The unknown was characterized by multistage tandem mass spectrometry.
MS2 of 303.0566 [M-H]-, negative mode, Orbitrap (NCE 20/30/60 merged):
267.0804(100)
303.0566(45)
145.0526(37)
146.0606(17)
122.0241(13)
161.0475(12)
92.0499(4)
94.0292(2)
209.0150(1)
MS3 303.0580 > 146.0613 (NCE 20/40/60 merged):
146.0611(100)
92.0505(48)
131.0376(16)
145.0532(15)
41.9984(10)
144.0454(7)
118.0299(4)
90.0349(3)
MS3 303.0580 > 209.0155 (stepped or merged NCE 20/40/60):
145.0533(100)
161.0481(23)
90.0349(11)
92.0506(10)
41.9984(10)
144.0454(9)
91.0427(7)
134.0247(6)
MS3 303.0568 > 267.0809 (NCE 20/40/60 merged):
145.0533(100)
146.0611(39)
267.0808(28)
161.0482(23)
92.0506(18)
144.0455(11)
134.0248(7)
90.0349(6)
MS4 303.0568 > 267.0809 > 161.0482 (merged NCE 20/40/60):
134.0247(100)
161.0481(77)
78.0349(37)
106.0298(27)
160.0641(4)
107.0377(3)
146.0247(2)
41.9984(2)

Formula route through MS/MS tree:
C12H16ClN2O3S- -(C3H8ClNO2S)-> C9H8NO-
C12H16ClN2O3S- -(ClH)-> C12H15N2O3S-
Give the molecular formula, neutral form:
C12H17ClN2O3S
In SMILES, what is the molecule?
CC(C)NS(=O)(=O)c1ccc(NC(=O)C(C)Cl)cc1
